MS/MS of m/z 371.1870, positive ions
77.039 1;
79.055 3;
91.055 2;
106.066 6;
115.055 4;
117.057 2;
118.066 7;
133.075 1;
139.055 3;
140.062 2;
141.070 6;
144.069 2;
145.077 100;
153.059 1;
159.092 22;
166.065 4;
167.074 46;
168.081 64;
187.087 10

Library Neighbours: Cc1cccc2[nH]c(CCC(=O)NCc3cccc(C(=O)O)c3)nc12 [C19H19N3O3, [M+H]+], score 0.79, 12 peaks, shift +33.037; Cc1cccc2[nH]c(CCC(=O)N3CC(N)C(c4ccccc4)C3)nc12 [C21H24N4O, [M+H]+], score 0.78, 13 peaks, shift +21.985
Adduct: [M+H]+
Formula: C23H22N4O
Fragments: 187.087 C11H11N2O+, 168.081 C12H10N+, 167.074 C12H9N+, 159.092 C10H11N2+, 145.077 C9H9N2+
Smiles: Cc1cccc2[nH]c(CCC(=O)NCc3ccc(-c4ccncc4)cc3)nc12
Instrument: Bruker timsTOF Pro 2
Collision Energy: 60 eV
Ccs: 204.1
